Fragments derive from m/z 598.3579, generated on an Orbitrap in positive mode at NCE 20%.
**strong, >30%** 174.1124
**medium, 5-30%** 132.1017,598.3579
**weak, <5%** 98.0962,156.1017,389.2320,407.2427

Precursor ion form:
[M+H]+
Formula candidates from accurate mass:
C31H51NO10 (-1.1 ppm), C29H57Cl2N3O3S (+1.4 ppm), C27H54Cl2FN7S (-2.7 ppm), C30H52ClN5O3S (+4.5 ppm); 114 CHNOPSFCl formulas within 5 ppm
What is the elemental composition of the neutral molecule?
C31H51NO10
Structure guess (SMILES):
CCC1OC(=O)CC(O)C(C)C(OC2OC(C)C(O)C(N(C)C)C2O)C(CC=O)CC(C)C(=O)C=CC(C)=CC1CO
What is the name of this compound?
Mycaminosyltylonolide
